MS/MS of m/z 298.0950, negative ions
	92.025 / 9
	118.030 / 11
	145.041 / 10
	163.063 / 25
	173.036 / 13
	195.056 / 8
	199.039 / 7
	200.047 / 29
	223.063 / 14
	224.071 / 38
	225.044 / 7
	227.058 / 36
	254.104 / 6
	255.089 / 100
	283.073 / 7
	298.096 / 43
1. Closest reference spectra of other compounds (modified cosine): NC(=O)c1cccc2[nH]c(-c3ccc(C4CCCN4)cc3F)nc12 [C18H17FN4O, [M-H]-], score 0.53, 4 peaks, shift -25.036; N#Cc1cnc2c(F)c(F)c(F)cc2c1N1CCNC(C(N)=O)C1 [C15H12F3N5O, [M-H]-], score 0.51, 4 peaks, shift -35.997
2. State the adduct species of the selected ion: [M-H]-
3. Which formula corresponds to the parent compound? C14H13N5O3
4. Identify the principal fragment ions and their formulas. 283.073 C13H9N5O3-, 255.089 C13H11N4O2-, 254.104 C13H12N5O-, 223.063 C12H7N4O-, 163.063 C7H7N4O-, 145.041 C8H5N2O-, 92.025 C4H2N3-
5. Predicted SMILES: COCc1ncc(-c2noc(-c3cccc(O)c3)n2)c(N)n1
6. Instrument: Bruker timsTOF Pro 2
7. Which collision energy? stepped 20/40/60 eV
8. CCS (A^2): 174.7
